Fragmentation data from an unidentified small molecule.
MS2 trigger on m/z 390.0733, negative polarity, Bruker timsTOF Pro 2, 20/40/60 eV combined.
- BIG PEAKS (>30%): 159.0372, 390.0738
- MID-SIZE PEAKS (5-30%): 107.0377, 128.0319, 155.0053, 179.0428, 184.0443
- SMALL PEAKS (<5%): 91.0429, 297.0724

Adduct [M-H]- -> M = 390.0733 + 1.0073 = 391.0806 Da
Of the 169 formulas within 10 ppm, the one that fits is C18H15F2N3O3S (+0.9 ppm, RDBE 12).
Annotated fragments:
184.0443 C8H10NO2S-, loss of C10H4F2N2O
179.0428 C9H5F2N2-, loss of C9H9NO3S
91.0429 C6H5N-, loss of C12H9F2N2O3S
Cleaved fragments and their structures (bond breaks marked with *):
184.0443 *Nc1ccc(S(=O)(=O)CC)cc1
179.0428 *c1cnn(-c2ccc(F)cc2F)c1
91.0429 *Nc1ccc(*)cc1
Structure: CCS(=O)(=O)c1ccc(NC(=O)c2cnn(-c3ccc(F)cc3F)c2)cc1 (C18H15F2N3O3S).
